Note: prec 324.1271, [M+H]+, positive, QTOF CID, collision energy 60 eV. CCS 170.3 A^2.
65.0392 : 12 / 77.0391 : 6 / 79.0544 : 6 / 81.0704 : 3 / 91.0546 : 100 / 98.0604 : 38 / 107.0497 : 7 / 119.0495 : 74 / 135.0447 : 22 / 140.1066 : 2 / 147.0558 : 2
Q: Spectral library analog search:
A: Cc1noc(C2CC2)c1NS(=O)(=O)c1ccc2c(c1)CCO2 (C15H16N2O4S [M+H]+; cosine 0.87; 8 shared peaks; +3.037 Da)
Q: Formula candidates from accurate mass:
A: C9H21N7O2S2 (0.0 ppm), C10H20F3NO7 (+2.0 ppm), C16H21NO4S (+2.1 ppm), C9H18FN7O3S (+6.9 ppm), C13H23Cl2N3O2 (+9.6 ppm); 45 CHNOPSFCl formulas within 10 ppm
Q: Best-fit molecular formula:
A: C16H21NO4S
Q: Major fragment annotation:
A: 119.0495 C8H7O+, 98.0604 C5H8NO+, 91.0546 C7H7+
Q: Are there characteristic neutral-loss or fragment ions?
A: 91.0546 = benzyl/tropylium; 77.0391 = phenyl
Q: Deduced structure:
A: O=S(=O)(c1ccc2c(c1)CCO2)N1CCOC2CCCCC21
